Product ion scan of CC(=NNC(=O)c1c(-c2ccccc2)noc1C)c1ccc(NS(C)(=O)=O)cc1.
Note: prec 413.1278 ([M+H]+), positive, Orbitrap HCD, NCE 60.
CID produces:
strong (>30%): 132.068 144.044
medium (5-30%): 91.041 118.065 196.042 116.049 211.053
weak (<5%): 43.018 95.049 160.075 176.082 77.038
